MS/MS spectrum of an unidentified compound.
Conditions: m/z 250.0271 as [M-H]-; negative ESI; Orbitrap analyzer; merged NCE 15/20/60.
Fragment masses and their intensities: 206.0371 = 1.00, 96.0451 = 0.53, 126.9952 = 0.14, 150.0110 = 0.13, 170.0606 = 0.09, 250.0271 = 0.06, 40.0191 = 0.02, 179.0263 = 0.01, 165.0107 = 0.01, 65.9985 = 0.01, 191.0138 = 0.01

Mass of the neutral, [M-H]- basis: 250.0271 + 1.0073 = 251.0344 Da
Formula: C12H10ClNO3, -2.2 ppm, RDBE 8 (one of 11 candidates at 5 ppm).
Breaking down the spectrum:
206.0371 C11H9ClNO-, loss of carbon dioxide (CO2)
170.0606 C11H8NO-, loss of CHClO2
150.0110 C8H5ClN-, loss of C4H4O3
96.0451 C5H6NO-, loss of C7H3ClO2
Spectrum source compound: c1(-c2ccccc2Cl)noc(CC)c1C(=O)O, C12H10ClNO3.
